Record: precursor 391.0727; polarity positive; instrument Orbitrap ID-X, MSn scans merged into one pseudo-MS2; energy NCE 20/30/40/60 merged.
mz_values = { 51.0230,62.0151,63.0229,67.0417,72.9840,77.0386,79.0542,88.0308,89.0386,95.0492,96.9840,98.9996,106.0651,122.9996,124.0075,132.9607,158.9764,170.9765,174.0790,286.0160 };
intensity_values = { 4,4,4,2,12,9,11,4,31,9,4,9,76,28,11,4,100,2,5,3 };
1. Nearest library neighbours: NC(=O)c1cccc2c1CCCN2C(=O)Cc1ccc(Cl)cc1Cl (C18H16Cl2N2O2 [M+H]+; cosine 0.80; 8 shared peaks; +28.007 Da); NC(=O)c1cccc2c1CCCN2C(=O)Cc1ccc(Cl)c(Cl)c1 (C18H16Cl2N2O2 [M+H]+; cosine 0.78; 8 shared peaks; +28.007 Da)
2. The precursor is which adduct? [M+H]+
3. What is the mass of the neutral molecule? 390.0650
4. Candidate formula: C18H16Cl2N4O2
5. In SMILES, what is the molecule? Cc1c(C(=O)Nc2ccc(CO)cc2)nnn1Cc1ccc(Cl)c(Cl)c1
6. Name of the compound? SCD inhibitor 1
